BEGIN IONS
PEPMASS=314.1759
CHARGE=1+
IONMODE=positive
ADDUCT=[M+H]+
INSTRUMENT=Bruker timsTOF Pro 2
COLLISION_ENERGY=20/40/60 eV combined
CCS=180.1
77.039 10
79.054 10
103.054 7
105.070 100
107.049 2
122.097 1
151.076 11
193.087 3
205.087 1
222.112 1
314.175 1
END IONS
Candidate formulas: C16H24FNO4 (-1.0 ppm), C11H25ClFN5O2 (+1.7 ppm), C19H23NO3 (+2.7 ppm), C10H28N5O2PS (-4.8 ppm); 25 CHNOPSFCl formulas within 10 ppm. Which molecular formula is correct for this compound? C19H23NO3. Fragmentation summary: 151.076 C9H11O2+, 105.070 C8H9+, 103.054 C8H7+, 79.054 C6H7+, 77.039 C6H5+. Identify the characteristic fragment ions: 77.039 = phenyl. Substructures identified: amide; methoxy; benzene ring. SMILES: COc1ccc(CCC(=O)NCc2ccc(C)cc2)cc1OC. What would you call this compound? 3-(3,4-dimethoxyphenyl)-N-[(4-methylphenyl)methyl]propanamide.
